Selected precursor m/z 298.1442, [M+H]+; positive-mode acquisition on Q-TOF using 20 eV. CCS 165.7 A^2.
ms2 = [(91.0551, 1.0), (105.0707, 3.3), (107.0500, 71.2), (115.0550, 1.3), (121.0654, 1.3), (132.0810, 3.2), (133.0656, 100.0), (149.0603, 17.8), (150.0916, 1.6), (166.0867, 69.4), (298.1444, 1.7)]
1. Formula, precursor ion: C18H20NO3+
2. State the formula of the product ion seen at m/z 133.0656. C9H9O+
3. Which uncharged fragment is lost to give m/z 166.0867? C9H8O
4. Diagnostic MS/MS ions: 107.0500 = hydroxybenzyl
5. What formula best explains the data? C18H19NO3
6. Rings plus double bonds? 10
7. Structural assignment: O=C(CCc1ccc(O)cc1)NC1c2ccccc2CC1O
8. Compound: N-[(1R,2S)-2-hydroxy-2,3-dihydro-1H-inden-1-yl]-3-(4-hydroxyphenyl)propanamide
